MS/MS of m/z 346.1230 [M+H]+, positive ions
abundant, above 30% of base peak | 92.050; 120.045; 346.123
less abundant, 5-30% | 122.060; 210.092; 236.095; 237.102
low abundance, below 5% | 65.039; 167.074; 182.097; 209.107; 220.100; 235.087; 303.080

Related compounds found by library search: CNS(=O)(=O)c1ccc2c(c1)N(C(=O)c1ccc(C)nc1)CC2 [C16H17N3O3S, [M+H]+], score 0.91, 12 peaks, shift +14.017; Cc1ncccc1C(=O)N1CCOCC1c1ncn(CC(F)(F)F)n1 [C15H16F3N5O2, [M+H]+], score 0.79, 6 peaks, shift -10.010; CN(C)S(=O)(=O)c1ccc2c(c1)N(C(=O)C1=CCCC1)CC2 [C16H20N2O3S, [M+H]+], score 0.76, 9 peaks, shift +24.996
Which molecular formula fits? C17H19N3O3S
Structure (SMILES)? Cc1ccc(C(=O)N2CCc3ccc(S(=O)(=O)N(C)C)cc32)cn1
Which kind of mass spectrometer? Bruker timsTOF Pro 2
Energy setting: stepped 20/40/60 eV
CCS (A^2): 176.8
